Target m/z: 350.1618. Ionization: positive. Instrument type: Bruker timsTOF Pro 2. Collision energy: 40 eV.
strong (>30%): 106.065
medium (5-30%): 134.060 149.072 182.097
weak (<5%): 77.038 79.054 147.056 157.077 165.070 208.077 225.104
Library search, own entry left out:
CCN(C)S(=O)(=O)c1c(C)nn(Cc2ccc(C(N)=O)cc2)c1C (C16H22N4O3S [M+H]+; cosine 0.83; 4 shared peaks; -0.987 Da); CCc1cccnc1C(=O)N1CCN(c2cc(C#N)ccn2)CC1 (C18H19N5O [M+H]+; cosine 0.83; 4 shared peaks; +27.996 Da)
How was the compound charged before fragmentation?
[M+H]+
Computed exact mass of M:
349.1539
Elemental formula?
C19H19N5O2
Translate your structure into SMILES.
c1ccccc1C(C(=O)NCc1ccc(NC(N)=O)cc1)n1cccn1
